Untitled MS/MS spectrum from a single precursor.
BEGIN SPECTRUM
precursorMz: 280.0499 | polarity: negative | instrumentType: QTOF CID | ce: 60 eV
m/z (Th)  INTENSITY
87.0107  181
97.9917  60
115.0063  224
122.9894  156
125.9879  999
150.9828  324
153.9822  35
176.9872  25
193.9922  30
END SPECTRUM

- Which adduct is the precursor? [M-H]-
- Anyone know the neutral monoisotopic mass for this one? 281.0567
- Can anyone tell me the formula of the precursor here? C12H11ClN3O3-
- Base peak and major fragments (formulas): 150.9828 C7H2ClNO-, 122.9894 C6H2ClN-
- Suggest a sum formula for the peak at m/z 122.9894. C6H2ClN-
- what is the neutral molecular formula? C12H12ClN3O3
- What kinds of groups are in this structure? amide, methoxy, benzene ring, aryl chloride
- Canonical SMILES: CCc1nonc1NC(=O)c1ccc(OC)c(Cl)c1
